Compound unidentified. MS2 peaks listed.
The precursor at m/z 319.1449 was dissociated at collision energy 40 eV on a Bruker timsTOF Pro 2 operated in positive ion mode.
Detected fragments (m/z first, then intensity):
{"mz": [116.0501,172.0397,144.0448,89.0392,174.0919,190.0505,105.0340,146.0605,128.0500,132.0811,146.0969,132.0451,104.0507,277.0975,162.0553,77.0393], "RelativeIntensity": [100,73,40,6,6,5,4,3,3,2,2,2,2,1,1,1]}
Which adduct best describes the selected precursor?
[M+H]+
Calculate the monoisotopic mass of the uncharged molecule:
318.1368
Q: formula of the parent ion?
C20H19N2O2+
What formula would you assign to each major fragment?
174.0919 C11H12NO+, 172.0397 C10H6NO2+, 146.0605 C9H8NO+, 144.0448 C9H6NO+, 116.0501 C8H6N+, 89.0392 C7H5+
Determine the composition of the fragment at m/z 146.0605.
C9H8NO+
Neutral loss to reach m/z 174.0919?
C9H7NO
Which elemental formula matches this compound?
C20H18N2O2
Total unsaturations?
13
Which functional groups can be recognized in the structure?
amide; benzene ring
Structure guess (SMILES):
CC1CCc2ccccc2N1C(=O)c1coc(-c2ccccc2)n1
Known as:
2-methyl-1-(2-phenyl-1,3-oxazole-4-carbonyl)-1,2,3,4-tetrahydroquinoline
